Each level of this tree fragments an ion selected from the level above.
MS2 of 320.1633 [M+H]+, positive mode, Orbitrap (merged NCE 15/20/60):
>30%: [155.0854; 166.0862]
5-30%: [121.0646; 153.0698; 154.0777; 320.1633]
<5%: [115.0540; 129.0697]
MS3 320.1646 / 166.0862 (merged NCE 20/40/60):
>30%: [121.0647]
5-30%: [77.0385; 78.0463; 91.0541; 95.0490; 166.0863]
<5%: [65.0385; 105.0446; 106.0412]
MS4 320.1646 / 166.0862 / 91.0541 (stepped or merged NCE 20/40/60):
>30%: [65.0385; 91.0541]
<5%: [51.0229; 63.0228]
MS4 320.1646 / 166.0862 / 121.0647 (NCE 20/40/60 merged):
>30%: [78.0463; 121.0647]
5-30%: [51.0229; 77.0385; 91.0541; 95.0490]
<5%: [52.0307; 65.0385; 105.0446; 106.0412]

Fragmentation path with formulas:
C21H22NO2+, minus C12H10 gives C9H12NO2+, minus C2H5NO2 gives C7H7+
C21H22NO2+, minus C12H10 gives C9H12NO2+, minus CH3NO gives C8H9O+
FORMULA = C21H21NO2
SMILES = COc1ccc(CC(=O)NC(C)c2ccc3ccccc3c2)cc1
